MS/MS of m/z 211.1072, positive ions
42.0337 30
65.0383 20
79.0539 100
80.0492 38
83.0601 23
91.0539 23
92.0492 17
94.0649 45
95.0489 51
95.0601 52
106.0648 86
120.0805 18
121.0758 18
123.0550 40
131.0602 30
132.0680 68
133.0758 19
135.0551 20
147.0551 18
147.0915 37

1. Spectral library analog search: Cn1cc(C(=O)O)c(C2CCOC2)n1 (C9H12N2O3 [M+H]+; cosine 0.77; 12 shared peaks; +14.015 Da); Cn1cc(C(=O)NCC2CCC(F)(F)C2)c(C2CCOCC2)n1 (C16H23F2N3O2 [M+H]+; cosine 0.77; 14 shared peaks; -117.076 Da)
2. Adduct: [M+H]+
3. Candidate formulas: C8H16F2N2S (-1.4 ppm), C5H15ClN6O (+1.6 ppm), C10H14N2O3 (-2.5 ppm)
4. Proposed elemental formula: C10H14N2O3
5. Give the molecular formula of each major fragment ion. 147.0915 C9H11N2+; 135.0551 C7H7N2O+; 132.0680 C8H8N2+; 131.0602 C8H7N2+; 123.0550 C6H7N2O+; 106.0648 C7H8N+; 95.0601 C5H7N2+; 83.0601 C4H7N2+
6. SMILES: Cn1cc(C(=O)O)c(C2CCOCC2)n1
7. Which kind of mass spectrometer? Orbitrap ID-X
8. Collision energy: NCE 60
